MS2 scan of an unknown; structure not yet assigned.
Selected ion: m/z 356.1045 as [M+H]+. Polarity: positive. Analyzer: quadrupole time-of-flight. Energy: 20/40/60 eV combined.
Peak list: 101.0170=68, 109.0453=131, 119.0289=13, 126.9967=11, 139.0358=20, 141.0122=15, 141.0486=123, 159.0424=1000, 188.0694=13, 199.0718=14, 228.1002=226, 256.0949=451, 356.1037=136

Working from [M+H]+: M = 356.1045 - 1.0073 = 355.0972 Da.
Of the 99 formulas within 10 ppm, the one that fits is C16H16F3N3OS (+1.7 ppm, RDBE 9).
Sub-formulas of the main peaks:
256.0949 C13H13F3NO+, loss of C3H4N2S
228.1002 C12H13F3N+, loss of C4H4N2OS
159.0424 C8H6F3+, loss of C8H11N3OS
109.0453 C7H6F+, loss of C9H11F2N3OS
101.0170 C3H5N2S+, loss of C13H12F3NO
The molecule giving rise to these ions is O=C(CN(Cc1ccc(C(F)(F)F)cc1)C1CC1)Nc1nccs1 (C16H16F3N3OS).
